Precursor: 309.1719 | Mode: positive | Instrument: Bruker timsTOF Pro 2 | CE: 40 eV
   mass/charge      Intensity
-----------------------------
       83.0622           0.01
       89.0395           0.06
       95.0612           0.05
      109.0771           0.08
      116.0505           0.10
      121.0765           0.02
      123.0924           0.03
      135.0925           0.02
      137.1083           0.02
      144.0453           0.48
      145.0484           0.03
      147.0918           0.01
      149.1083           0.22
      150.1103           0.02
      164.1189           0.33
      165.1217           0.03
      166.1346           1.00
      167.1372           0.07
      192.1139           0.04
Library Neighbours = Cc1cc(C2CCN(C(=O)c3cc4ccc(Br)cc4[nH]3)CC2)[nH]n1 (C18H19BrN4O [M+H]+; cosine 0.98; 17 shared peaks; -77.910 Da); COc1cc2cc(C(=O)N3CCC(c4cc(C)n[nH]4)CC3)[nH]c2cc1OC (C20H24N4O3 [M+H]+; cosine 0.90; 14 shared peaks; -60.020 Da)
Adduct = [M+H]+
Formula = C18H20N4O
Fragments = 192.1139 C10H14N3O+, 166.1346 C9H16N3+, 164.1189 C9H14N3+, 149.1083 C9H13N2+, 144.0453 C9H6NO+, 116.0505 C8H6N+, 109.0771 C6H9N2+, 95.0612 C5H7N2+
Smiles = Cc1cc(C2CCN(C(=O)c3cc4ccccc4[nH]3)CC2)[nH]n1
